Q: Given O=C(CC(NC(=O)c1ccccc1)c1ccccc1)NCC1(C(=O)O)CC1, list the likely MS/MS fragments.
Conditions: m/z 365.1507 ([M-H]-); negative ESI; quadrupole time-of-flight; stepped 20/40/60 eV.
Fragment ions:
LARGE (>30%): 114.0563 [C5H8NO2-], 244.0986 [C14H14NO3-], 365.1511 [C21H21N2O4-]
MEDIUM (5-30%): 120.0457 [C7H6NO-], 146.0615 [C9H8NO-]
SMALL (<5%): 200.1082 [C13H14NO-]
